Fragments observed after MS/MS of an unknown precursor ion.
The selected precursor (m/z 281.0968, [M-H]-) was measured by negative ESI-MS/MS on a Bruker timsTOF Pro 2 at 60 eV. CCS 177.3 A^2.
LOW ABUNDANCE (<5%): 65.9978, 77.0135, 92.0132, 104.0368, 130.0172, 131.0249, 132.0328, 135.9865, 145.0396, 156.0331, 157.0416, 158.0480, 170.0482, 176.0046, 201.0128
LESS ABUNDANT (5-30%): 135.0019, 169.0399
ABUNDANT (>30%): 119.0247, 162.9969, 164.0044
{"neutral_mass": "282.1038", "fragments": "164.0044 C7H4N2OS-; 162.9969 C7H3N2OS-; 135.0019 C6H3N2S-; 132.0328 C7H4N2O-", "formula": "C13H18N2O3S", "smiles": "COCC(CSc1nc2ccc(OC)cc2[nH]1)OC"}
